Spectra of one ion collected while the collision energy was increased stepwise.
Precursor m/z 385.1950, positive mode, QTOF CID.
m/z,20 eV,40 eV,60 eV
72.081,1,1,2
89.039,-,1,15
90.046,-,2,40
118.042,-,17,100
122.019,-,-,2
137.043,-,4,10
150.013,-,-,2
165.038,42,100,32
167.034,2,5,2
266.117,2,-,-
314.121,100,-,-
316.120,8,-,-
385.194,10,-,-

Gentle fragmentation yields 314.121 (C18H20NO2S+) as the main ion, while stronger fragmentation makes 118.042 (C8H6O+) the main ion.
Adduct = [M+H]+
Formula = C22H28N2O2S
Smiles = COc1ccc(C(CNC(=O)c2ccc(CSC)cc2)N2CCCC2)cc1
